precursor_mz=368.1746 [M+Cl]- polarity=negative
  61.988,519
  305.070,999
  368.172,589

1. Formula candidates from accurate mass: C18H27N3O3 (-0.1 ppm), C16H29F2N3S (+0.5 ppm), C11H27N9OS (-2.2 ppm), C15H28FN3O4 (-3.6 ppm); 8 CHNOPSFCl formulas within 5 ppm
2. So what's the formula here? C18H27N3O3
3. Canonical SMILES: O(CC1CCCN(C(=O)NC2CCOCC2)C1)c1ccnc(C)c1
4. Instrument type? Orbitrap ID-X
5. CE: NCE 15%
